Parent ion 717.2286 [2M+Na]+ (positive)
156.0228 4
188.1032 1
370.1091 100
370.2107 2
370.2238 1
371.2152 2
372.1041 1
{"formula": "C18H21NO4S", "precursor_ion": "C36H42N2NaO8S2+", "smiles": "Cc1cc(C)cc(N(C)S(=O)(=O)c2ccc(CCC(=O)O)cc2)c1", "instrument": "Bruker timsTOF Pro 2", "collision_energy": "60 eV", "ccs": "253.8"}
